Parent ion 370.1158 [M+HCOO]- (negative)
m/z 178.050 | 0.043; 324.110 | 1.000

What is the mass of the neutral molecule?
325.1175
Candidate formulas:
C16H15N5O3 (+0.3 ppm), C10H20ClF4N3O2 (-1.3 ppm), C13H24FNO3S2 (-1.7 ppm), C16H23NO2S2 (+1.8 ppm), C10H21Cl2N7O (-2.7 ppm); 23 CHNOPSFCl formulas within 5 ppm
Anyone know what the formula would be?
C16H15N5O3
Product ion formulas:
324.110 C16H14N5O3-, 178.050 C9H8NO3-
Which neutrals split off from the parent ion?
CH2O2 (formic acid from the adduct) to 324.110
Functional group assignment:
amide; benzene ring; imidazole
Give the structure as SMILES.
O=C(CCNc1cnc2cnccn12)Nc1ccc2c(c1)OCO2
Which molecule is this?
N-(2H-1,3-BENZODIOXOL-5-YL)-3-({IMIDAZO[1,2-A]PYRAZIN-3-YL}AMINO)PROPANAMIDE
MS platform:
Orbitrap ID-X
Energy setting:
15% (normalized)
